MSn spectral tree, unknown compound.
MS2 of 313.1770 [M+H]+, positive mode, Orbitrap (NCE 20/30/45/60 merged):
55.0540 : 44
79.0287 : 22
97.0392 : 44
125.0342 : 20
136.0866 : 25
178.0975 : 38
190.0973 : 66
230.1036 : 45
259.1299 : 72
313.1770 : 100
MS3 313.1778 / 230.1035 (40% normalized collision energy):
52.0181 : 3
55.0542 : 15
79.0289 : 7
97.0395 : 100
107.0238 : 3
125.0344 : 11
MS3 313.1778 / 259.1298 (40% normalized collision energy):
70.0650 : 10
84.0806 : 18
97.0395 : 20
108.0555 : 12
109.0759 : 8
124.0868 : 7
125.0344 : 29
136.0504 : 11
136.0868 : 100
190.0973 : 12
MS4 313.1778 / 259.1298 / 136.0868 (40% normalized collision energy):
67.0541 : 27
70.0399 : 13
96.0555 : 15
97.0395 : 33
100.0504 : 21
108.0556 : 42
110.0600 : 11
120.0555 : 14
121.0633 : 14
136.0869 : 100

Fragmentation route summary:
C16H21N6O+, minus C4H6 gives C12H15N6O+, minus C5H5N3O gives C7H10N3+
Q: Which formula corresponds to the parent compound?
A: C16H20N6O
Q: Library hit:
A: 2-{2-[4-(CYCLOPROPYLMETHYL)-4H-1,2,4-TRIAZOL-3-YL]PIPERIDINE-1-CARBONYL}PYRAZINE
Q: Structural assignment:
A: O=C(c1cnccn1)N1CCCCC1c1nncn1CC1CC1
